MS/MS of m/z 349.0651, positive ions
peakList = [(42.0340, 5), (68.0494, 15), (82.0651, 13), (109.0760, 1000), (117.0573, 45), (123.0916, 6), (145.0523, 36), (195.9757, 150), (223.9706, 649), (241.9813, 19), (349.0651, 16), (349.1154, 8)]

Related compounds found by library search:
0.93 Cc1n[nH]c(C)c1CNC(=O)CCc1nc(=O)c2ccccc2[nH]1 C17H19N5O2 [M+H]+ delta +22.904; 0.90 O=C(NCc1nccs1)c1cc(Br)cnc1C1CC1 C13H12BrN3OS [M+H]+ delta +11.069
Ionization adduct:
[M+H]+
Neutral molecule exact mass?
348.0586
Write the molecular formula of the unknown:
C15H17BrN4O
Fragment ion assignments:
223.9706 C9H7BrNO+; 195.9757 C8H7BrN+; 145.0523 C9H7NO+; 117.0573 C8H7N+; 109.0760 C6H9N2+
Compound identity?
5-bromo-2-cyclopropyl-N-[2-(1-methyl-1H-pyrazol-4-yl)ethyl]pyridine-3-carboxamide
Structure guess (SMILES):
Cn1cc(CCNC(=O)c2cc(Br)cnc2C2CC2)cn1
Which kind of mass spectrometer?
Orbitrap ID-X
Collision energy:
NCE 30
